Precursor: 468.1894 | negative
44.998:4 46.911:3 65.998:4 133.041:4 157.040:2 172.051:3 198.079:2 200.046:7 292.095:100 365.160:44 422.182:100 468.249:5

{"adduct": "[M+HCOO]-", "neutral_mass": "423.1907", "candidate_formulas": "C22H25N5O4 (+1.3 ppm), C19H29ClF3N3O2 (+2.7 ppm), C21H30ClN3O4 (-3.0 ppm), C16H27F2N5O6 (-4.1 ppm), C12H23F6N9O (-4.2 ppm); 60 CHNOPSFCl formulas within 5 ppm", "formula": "C22H25N5O4", "smiles": "CNC(=O)Nc1cc(Oc2cncc(C)c2)c(-c2ccc(OCC(C)(C)O)nc2)cn1", "instrument": "Orbitrap ID-X, MSn scans merged into one pseudo-MS2", "collision_energy": "merged NCE 15/20/40/60"}
